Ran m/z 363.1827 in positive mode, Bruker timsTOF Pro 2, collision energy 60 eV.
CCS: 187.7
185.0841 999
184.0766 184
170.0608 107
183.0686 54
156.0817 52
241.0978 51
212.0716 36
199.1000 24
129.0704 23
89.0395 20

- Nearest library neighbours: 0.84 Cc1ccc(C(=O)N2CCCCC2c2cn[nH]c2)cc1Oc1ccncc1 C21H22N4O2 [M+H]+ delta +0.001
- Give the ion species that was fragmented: [M+H]+
- Formulas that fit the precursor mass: C17H30O6S (-2.4 ppm), C21H22N4O2 (+3.2 ppm), C21H30OS2 (+4.5 ppm), C18H26ClF3N2 (+4.9 ppm); 64 CHNOPSFCl formulas within 10 ppm
- What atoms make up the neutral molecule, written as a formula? C21H22N4O2
- Identify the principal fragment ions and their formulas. 241.0978 C14H13N2O2+, 212.0716 C13H10NO2+, 184.0766 C12H10NO+, 170.0608 C11H8NO+, 156.0817 C11H10N+
- Assigned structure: Cc1ccc(C(=O)N2CCCC2c2cnn(C)c2)cc1Oc1ccncc1
